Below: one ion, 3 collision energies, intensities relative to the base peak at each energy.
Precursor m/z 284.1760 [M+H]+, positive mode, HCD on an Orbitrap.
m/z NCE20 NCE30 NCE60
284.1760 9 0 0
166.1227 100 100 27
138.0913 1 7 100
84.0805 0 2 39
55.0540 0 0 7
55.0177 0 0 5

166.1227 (C10H16NO+) is most intense at low collision energy but is overtaken by 138.0913 (C8H12NO+) at high collision energy.
Which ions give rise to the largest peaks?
166.1227 C10H16NO+, 138.0913 C8H12NO+, 84.0805 C5H10N+
Which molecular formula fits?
C17H21N3O
Deduced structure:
O=C(C1CCC1)N1CCCC1Cn1cnc2ccccc21
